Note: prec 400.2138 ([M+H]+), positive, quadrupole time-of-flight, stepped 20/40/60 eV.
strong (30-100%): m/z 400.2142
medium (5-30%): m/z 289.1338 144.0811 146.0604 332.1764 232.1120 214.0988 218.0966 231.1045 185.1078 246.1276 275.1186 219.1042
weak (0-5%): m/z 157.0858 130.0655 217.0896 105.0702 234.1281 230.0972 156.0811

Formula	C24H25N5O
Smiles	c1cc(CNC(=O)N2CCCn3c(cc4ccccc43)C2)cc(Cn2ccnc2)c1
Name	N-({3-[(1H-imidazol-1-yl)methyl]phenyl}methyl)-1H,2H,3H,4H,5H-[1,4]diazepino[1,2-a]indole-2-carboxamide
